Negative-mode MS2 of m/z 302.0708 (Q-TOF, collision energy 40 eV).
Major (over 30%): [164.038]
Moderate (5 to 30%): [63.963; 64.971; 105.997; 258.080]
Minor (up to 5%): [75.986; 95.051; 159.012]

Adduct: [M-H]-
Neutral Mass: 303.0777
Formula: C12H17NO6S
Rdbe: 5
Groups: carboxylic acid; sulfonamide; morpholine; furan
Smiles: Cc1cc(S(=O)(=O)N2CCOCC2CC(=O)O)c(C)o1
